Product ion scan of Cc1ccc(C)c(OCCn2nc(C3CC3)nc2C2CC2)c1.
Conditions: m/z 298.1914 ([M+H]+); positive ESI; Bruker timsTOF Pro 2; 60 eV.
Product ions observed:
176.1185  454 "C10H14N3+"
162.1033  830 "C9H12N3+"
160.0874  249 "C9H10N3+"
150.1030  280 "C8H12N3+"
148.0873  754 "C8H10N3+"
134.0720  499 "C7H8N3+"
123.0787  185
122.0717  285 "C6H8N3+"
105.0702  533 "C8H9+"
103.0545  352 "C8H7+"
95.0614  229
91.0547  381 "C7H7+"
81.0446  215
79.0543  518 "C6H7+"
77.0386  915 "C6H5+"
68.0496  999
